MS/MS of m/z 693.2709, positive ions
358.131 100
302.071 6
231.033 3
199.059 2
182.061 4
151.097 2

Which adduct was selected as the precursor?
[2M+Na]+
What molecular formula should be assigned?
C15H21N5O2S
Peak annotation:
182.061 C7H13NNaOS+
Rings/DBs:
8
What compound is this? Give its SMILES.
COc1ccc(-n2cnnc2SC(C)C(=O)NC(C)(C)C)cn1
Instrument:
Bruker timsTOF Pro 2
CE:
60 eV
Collision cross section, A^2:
270.9
